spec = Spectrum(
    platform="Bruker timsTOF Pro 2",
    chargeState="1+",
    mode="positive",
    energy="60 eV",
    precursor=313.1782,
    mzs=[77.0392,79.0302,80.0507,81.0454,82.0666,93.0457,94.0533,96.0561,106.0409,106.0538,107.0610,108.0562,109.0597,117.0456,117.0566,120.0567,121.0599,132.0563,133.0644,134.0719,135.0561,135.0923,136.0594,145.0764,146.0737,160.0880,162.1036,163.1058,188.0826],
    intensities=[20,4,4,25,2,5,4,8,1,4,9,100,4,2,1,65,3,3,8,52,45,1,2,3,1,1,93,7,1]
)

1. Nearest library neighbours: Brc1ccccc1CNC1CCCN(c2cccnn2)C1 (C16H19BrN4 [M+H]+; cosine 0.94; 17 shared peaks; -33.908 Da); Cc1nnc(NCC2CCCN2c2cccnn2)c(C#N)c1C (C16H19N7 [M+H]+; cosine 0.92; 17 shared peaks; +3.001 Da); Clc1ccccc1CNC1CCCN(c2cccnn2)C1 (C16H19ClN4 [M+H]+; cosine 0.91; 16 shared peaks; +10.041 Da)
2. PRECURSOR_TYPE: [M+H]+
3. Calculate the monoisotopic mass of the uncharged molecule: 312.1699
4. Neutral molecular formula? C16H20N6O
5. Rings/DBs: 10
6. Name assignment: 5-cyclopropyl-N-{[1-(pyridazin-3-yl)pyrrolidin-2-yl]methyl}-1H-pyrazole-3-carboxamide
7. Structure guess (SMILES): O=C(NCC1CCCN1c1cccnn1)c1cc(C2CC2)[nH]n1
